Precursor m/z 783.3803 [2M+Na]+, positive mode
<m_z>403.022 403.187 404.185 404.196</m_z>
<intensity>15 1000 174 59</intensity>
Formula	C20H24N6O2
Instrument	Bruker timsTOF Pro 2
Collision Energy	20 eV
Ccs	270.2
